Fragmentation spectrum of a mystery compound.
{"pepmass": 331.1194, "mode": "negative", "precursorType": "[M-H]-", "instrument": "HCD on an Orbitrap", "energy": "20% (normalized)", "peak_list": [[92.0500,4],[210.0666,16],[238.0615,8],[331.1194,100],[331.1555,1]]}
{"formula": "C19H16N4O2", "smiles": "Cc1ccc2ncc3c(=O)n(CC(=O)Nc4ccccc4)[nH]c3c2c1", "name": "2-{8-METHYL-3-OXO-2H,3H,5H-PYRAZOLO[4,3-C]QUINOLIN-2-YL}-N-PHENYLACETAMIDE"}
